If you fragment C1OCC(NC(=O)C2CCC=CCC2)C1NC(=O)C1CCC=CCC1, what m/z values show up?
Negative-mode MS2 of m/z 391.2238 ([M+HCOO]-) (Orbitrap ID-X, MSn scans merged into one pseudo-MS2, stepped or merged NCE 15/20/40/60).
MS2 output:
- tall (above 30% of base peak): 223.1450 [C12H19N2O2-]	345.2178 [C20H29N2O3-]
- medium (5-30%): 44.9977	127.0509 [C5H7N2O2-]
- short (below 5%): 41.9981 [CNO-]	164.1075 [C10H14NO-]	345.0889	391.2236
